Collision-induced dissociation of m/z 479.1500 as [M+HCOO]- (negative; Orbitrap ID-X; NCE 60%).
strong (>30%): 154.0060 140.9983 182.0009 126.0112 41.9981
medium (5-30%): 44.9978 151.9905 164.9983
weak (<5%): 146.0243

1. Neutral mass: 434.1521
2. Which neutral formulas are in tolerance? C21H32ClFO2S2 (+0.4 ppm), C21H24ClFN4O3 (-0.7 ppm), C15H32Cl2N4O4S (-0.8 ppm), C19H28FO8P (+2.8 ppm), C22H27FN2O2S2 (+4.6 ppm); 111 CHNOPSFCl formulas within 5 ppm
3. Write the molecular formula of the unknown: C21H24ClFN4O3
4. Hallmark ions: 41.9981 = cyanate
5. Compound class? Benzene and substituted derivatives / N-phenylureas
6. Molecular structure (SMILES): CC1CN(Cc2ccc(F)cc2)CCN1C(=O)COc1ccc(Cl)cc1NC(N)=O
